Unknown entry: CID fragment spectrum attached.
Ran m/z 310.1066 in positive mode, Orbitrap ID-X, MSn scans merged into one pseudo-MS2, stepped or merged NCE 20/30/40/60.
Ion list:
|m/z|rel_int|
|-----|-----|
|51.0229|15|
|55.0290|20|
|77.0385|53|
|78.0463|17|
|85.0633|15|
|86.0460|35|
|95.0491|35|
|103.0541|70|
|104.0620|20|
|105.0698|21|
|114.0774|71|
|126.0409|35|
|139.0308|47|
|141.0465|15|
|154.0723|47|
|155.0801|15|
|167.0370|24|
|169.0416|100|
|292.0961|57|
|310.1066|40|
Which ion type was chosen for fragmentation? [M+H]+. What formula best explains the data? C13H16ClN5O2. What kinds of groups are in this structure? amide; benzene ring; aryl chloride. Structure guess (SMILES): CCn1nnc(NC(=O)COc2cc(C)c(Cl)c(C)c2)n1.
